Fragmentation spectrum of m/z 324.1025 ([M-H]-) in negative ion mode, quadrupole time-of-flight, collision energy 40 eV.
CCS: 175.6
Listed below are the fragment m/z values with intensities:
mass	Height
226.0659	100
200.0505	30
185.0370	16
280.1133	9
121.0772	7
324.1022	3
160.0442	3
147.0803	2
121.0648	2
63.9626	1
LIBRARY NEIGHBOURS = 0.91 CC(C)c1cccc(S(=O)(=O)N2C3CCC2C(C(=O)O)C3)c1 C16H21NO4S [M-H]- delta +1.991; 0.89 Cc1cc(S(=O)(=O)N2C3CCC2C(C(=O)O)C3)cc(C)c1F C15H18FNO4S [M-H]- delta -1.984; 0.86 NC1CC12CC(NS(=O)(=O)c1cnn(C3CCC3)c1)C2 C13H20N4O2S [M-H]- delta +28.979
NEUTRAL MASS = 325.1096
CANDIDATE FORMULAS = C14H19N3O4S (+0.5 ppm), C17H15F4NO (+2.5 ppm), C12H24NO5PS (-4.6 ppm), C19H16FNO3 (-5.1 ppm); 58 CHNOPSFCl formulas within 10 ppm
FORMULA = C14H19N3O4S
FRAGMENTS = 280.1133 C13H18N3O2S-, 226.0659 C9H12N3O2S-, 200.0505 C7H10N3O2S-, 121.0772 C7H9N2-
SMILES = CN(C)c1ccc(S(=O)(=O)N2C3CCC2C(C(=O)O)C3)cn1
